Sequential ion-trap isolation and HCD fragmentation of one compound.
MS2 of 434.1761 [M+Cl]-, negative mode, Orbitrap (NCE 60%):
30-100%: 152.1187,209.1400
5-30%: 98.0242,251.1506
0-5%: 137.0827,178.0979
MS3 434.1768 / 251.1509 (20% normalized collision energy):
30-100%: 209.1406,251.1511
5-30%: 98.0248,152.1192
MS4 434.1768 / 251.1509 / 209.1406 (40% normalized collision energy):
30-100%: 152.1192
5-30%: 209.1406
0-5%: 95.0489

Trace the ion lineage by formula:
C21H26ClFN5O2-, minus C9H7ClFN gives C12H19N4O2-, minus C2H2O gives C10H17N4O-
FORMULA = C21H26FN5O2
SMILES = CC(=O)NC(Cc1c[nH]c2cc(F)ccc12)C(=O)Nc1cc(CC(C)(C)C)[nH]n1
